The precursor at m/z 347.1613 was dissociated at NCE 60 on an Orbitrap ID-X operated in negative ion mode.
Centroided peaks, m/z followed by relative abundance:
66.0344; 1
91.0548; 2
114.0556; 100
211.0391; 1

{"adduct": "[M-H]-", "neutral_mass": "348.1685", "precursor_ion": "C18H23N2O5-", "fragments": "114.0556 C5H8NO2-", "formula": "C18H24N2O5", "rdbe": "8", "class": "Amino acids, peptides, and analogues", "groups": "carboxylic acid; amide; secondary amine; benzene ring; pyrrolidine", "smiles": "CC(NC(CCc1ccccc1)C(=O)O)C(=O)N1CCCC1C(=O)O", "name": "Enalaprilat"}
